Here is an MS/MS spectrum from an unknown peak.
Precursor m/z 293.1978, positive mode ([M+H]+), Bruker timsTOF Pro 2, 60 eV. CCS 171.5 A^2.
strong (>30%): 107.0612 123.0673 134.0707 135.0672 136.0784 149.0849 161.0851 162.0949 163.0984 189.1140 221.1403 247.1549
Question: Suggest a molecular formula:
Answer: C15H24N4O2
Question: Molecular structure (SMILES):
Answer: CC1CN(c2cc(N3CCCC3CO)ncn2)CCCO1
